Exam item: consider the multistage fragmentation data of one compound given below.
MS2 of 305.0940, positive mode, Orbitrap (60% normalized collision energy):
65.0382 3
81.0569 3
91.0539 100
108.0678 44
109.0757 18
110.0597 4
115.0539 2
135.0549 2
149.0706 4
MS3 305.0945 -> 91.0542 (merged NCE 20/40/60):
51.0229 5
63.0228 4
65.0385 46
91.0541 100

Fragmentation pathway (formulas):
C15H17N2O3S+ -(C8H10N2O3S)-> C7H7+
ADDUCT	[M+H]+
FORMULA	C15H16N2O3S
SMILES	c1(C)ccnc(NC(=O)CS(=O)(=O)Cc2ccccc2)c1
